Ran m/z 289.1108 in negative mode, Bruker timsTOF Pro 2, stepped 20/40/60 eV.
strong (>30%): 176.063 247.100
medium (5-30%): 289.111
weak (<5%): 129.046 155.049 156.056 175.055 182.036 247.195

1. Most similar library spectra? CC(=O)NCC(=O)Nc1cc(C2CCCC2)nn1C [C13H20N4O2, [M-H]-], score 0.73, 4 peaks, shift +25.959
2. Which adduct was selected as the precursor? [M-H]-
3. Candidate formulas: C14H15FN4O2 (+0.6 ppm), C16H19ClN2O (-1.8 ppm), C8H21Cl2FN6 (-2.8 ppm), C9H16ClFN8 (+3.5 ppm), C10H21ClF2N2O3 (-9.7 ppm); 34 CHNOPSFCl formulas within 10 ppm
4. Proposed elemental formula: C14H15FN4O2
5. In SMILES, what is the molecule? CC(=O)N(C)CC(=O)Nc1ccc(-n2cccn2)c(F)c1
6. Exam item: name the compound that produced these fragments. N-[3-fluoro-4-(1H-pyrazol-1-yl)phenyl]-2-(N-methylacetamido)acetamide
